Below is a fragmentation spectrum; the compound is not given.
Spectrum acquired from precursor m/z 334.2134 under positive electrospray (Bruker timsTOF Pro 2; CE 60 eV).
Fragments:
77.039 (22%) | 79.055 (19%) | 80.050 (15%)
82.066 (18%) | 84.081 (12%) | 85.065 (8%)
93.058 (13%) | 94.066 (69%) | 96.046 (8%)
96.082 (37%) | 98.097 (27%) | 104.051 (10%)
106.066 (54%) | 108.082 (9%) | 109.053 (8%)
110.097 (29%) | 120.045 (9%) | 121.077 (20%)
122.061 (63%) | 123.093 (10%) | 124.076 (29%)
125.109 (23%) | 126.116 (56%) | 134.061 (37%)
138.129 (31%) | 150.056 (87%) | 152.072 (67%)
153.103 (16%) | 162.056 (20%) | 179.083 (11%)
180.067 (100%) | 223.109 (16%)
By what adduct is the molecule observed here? [M+H]+. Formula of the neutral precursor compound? C18H27N3O3. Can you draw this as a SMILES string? O=C(c1coc(C2CCOCC2)n1)N1CCC(N2CCCCC2)C1.
